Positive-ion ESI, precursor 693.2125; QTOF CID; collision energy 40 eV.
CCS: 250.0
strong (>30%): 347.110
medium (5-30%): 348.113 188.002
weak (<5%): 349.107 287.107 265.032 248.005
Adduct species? [2M+H]+
Assigned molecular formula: C14H22N2O4S2
Which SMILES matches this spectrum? CCC1(CC)CN(C(=O)c2cc(S(N)(=O)=O)oc2C)CCS1
